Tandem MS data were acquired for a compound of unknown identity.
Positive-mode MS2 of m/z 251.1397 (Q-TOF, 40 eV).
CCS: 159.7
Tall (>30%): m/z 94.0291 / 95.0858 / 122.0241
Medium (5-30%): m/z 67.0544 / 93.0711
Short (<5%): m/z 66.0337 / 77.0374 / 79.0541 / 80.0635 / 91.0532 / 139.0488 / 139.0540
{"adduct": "[M+H]+", "neutral_mass": "250.1317", "fragments": "122.0241 C6H4NO2+; 95.0858 C7H11+; 94.0291 C5H4NO+", "formula": "C13H18N2O3", "rdbe": "6", "smiles": "O=C(NC1CCC(CO)CC1)c1ncccc1O"}
